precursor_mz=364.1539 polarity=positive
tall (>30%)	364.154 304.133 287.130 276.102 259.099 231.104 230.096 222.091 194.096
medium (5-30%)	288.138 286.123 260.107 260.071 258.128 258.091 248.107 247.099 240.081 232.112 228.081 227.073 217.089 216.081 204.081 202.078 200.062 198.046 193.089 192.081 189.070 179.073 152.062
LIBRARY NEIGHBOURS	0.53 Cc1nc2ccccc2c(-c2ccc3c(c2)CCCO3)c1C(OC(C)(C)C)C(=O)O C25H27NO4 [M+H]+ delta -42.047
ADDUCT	[M+H]+
NEUTRAL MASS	363.1471
CANDIDATE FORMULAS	C14H25N3O6S (+0.6 ppm), C22H21NO4 (-1.2 ppm), C9H20F3N7O5 (-3.2 ppm); 39 CHNOPSFCl formulas within 5 ppm
FORMULA	C22H21NO4
FRAGMENTS	304.133 C20H18NO2+, 276.102 C18H14NO2+, 231.104 C17H13N+
SMILES	COC(=O)C(O)c1c(C)nc2ccccc2c1-c1ccc2c(c1)CCCO2
INSTRUMENT	Orbitrap ID-X, MSn scans merged into one pseudo-MS2
COLLISION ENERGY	stepped or merged NCE 20/40/60
